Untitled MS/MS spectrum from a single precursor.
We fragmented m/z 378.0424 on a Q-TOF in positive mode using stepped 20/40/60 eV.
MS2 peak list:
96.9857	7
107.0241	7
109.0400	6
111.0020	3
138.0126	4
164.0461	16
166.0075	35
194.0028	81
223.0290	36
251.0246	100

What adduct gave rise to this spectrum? [M+H]+
Neutral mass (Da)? 377.0349
Which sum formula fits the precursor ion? C15H13ClN5O3S+
Fragment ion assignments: 223.0290 C8H7N4O2S+; 194.0028 C7H4N3O2S+
m/z 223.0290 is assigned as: C8H7N4O2S+
Fragment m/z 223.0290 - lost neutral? C7H6ClNO
Provide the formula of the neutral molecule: C15H12ClN5O3S
Rings/DBs: 12
Present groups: amide, phenol, thioether, benzene ring, pyrimidine, aryl chloride
SMILES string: Cc1nc2c(=O)[nH]c(SCC(=O)Nc3ccc(Cl)cc3)nc2nc1O
